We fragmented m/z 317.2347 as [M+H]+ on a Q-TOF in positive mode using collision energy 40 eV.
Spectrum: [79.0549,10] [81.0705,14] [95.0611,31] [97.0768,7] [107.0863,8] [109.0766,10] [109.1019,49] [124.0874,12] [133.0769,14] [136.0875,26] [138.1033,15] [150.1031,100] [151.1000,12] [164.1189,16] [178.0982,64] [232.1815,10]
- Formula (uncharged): C18H28N4O
- SMILES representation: CN1C(=O)CCC(NC2CCC3(CC2)CC3)C1c1ccnn1C
